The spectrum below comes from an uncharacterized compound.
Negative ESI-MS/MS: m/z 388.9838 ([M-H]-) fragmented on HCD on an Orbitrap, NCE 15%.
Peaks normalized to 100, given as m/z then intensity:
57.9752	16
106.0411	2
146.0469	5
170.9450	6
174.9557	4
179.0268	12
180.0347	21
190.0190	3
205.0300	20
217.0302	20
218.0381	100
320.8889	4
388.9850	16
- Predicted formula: C14H11BrN6OS
- Output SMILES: Cc1cc(-c2nnc3sc(COc4ccc(Br)cc4)nn23)n[nH]1
